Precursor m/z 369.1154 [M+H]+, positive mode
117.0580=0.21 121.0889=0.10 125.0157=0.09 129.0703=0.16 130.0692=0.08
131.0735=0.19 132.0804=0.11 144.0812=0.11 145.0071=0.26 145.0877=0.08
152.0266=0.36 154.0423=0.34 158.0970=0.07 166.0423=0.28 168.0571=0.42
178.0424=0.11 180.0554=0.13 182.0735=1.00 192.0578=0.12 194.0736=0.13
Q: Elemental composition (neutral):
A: C16H21ClN4O2S
Q: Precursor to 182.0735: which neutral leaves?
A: C6H9N3O2S
Q: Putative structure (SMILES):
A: Cc1c(Cl)cccc1N1CCCN(S(=O)(=O)c2cnn(C)c2)CC1
Q: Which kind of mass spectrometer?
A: Bruker timsTOF Pro 2
Q: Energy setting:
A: 60 eV
Q: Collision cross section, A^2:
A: 182.3
